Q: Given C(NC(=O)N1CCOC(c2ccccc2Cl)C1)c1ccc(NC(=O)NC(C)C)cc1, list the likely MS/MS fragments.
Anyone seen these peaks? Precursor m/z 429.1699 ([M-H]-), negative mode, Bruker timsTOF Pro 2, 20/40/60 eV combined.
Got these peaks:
101.0724 17 C4H9N2O-
118.0290 13 C7H4NO-
153.0109 9 C8H6ClO-
189.1044 8
196.0536 39 C10H11ClNO-
232.1103 29
239.0596 25 C11H12ClN2O2-
429.1712 100 C22H26ClN4O3-
CCS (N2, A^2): 214.3
